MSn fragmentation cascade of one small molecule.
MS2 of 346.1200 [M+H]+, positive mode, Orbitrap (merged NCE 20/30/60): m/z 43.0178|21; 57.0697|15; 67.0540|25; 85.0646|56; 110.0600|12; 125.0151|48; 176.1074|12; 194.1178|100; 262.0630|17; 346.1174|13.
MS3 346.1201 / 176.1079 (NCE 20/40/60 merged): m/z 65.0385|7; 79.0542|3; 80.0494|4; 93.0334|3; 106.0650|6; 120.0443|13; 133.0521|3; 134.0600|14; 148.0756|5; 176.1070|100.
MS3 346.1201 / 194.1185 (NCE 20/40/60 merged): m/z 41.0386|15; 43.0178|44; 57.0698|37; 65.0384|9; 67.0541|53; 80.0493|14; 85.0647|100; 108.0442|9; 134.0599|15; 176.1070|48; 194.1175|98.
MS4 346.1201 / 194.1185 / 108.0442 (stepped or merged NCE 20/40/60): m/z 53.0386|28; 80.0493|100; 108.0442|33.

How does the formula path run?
C19H21ClNO3+, minus C8H7ClO2 gives C11H14NO+
C19H21ClNO3+, minus C8H5ClO gives C11H16NO2+, minus C5H10O gives C6H6NO+
formula	C19H20ClNO3
smiles	O=C(Cc1ccc(Cl)cc1)Nc1ccccc1OCC1CCCO1
